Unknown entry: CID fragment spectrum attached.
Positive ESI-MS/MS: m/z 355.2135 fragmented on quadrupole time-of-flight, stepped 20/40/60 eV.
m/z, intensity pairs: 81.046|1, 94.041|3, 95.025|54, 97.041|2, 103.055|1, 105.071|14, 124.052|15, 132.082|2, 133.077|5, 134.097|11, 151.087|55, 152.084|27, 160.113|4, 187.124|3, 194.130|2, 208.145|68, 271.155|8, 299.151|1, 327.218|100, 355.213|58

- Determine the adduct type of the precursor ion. [M+H]+
- Which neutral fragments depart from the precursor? CO (carbon monoxide) to 327.218
- Determine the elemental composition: C20H26N4O2
- Molecule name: 3-benzyl-4-[1-(2-methylpropyl)-1H-pyrazole-5-carbonyl]-1,4-diazepan-2-one
- Predicted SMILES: CC(C)Cn1nccc1C(=O)N1CCCNC(=O)C1Cc1ccccc1
